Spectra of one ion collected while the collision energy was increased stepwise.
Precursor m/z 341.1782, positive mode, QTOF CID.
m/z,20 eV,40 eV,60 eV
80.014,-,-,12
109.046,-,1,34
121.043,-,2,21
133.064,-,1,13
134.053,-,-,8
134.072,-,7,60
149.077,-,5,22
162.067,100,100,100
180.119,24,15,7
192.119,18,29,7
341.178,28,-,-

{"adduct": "[M+H]+", "formula": "C19H21FN4O", "smiles": "COc1ccc2nc(CN3CCC(c4cccc(F)c4)CC3)[nH]c2n1"}
